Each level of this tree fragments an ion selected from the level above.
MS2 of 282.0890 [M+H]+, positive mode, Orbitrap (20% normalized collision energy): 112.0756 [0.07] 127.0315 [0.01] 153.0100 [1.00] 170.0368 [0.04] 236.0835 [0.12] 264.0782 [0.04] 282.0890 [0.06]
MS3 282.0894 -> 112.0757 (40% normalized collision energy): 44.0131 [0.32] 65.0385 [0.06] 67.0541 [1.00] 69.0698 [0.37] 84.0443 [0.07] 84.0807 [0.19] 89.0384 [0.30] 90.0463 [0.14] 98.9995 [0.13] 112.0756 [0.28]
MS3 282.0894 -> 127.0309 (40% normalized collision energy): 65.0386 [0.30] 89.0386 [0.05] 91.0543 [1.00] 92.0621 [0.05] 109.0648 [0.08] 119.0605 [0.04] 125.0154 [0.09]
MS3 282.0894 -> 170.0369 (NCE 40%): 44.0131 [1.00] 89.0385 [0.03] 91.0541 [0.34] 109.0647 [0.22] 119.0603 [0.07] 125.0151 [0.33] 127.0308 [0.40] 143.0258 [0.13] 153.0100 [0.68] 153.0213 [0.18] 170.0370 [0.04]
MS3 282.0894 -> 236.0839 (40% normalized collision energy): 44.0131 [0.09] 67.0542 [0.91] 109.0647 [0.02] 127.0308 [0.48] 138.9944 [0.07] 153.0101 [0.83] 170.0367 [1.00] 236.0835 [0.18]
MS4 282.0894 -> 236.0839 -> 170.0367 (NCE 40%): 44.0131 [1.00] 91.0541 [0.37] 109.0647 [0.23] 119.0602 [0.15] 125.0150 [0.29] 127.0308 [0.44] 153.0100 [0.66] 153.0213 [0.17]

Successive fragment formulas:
C14H17ClNO3+ -(C8H7ClO2)-> C6H10NO+
C14H17ClNO3+ -(C7H9NO3)-> C7H8Cl+
C14H17ClNO3+ -(C6H8O2)-> C8H9ClNO+
C14H17ClNO3+ -(CH2O2)-> C13H15ClNO+ -(C5H6)-> C8H9ClNO+
Determine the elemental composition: C14H16ClNO3. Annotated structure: Cc1ccc(C(=O)NC2CCC(C(=O)O)C2)cc1Cl.
